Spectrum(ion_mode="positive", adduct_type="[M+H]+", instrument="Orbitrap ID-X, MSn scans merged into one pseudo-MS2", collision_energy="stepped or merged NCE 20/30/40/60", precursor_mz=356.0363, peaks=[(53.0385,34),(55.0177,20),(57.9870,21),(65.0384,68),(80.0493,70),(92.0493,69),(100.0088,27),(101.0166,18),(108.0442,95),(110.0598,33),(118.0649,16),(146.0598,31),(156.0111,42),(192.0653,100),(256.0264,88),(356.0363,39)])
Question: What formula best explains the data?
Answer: C13H13N3O5S2
Question: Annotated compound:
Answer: succinylsulfathiazole
Question: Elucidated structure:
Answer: O=C(O)CCC(=O)Nc1ccc(S(=O)(=O)Nc2nccs2)cc1
